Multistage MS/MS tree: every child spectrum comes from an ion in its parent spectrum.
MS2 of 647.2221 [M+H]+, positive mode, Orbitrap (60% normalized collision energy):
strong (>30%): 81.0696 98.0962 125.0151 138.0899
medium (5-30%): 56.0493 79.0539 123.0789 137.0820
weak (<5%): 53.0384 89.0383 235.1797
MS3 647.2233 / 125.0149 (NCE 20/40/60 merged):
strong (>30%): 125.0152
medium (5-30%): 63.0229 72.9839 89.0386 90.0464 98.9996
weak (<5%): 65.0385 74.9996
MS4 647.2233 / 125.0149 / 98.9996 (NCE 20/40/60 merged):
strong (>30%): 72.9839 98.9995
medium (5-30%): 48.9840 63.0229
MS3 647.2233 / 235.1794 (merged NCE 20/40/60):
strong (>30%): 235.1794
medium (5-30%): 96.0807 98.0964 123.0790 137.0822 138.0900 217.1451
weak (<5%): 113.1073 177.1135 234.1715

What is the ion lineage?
C30H40ClN6O4S2+, minus C23H34N6O4S2 gives C7H6Cl+, minus C2H2 gives C5H4Cl+
So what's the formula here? C30H39ClN6O4S2. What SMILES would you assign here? c1(S(=O)(=O)N(Cc2ccnc(NC)n2)C2CCC(N)CC2)ccc(S(=O)(=O)N(Cc2ccc(Cl)cc2)C2CCCC2)cc1. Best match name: Deltasonamide 2.
